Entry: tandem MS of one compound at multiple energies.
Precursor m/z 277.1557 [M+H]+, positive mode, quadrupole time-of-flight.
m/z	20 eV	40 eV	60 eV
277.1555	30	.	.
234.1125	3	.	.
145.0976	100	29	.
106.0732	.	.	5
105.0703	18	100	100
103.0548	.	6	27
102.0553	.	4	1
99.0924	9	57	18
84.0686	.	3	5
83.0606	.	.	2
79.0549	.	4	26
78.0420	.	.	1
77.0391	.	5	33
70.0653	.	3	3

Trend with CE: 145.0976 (C6H13N2O2+) dominant early, 105.0703 (C8H9+) dominant late.
- Write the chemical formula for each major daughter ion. 145.0976 C6H13N2O2+; 105.0703 C8H9+; 103.0548 C8H7+; 99.0924 C5H11N2+; 79.0549 C6H7+; 77.0391 C6H5+
- Candidate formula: C15H20N2O3
- Report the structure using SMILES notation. Cc1ccccc1CC(=O)N1CCN(CC(=O)O)CC1
- Molecule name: 2-{4-[2-(2-methylphenyl)acetyl]piperazin-1-yl}acetic acid
